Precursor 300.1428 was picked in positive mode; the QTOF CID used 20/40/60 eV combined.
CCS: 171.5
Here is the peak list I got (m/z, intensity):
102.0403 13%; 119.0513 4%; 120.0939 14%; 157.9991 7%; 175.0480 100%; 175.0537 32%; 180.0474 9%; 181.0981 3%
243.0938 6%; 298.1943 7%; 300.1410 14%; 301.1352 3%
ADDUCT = [M+Na]+
FORMULA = C13H19N5O2
NAME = 3-(3,5-diethyl-1H-1,2,4-triazol-1-yl)-N-(5-methyl-1,2-oxazol-3-yl)propanamide
SMILES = CCc1nc(CC)n(CCC(=O)Nc2cc(C)on2)n1
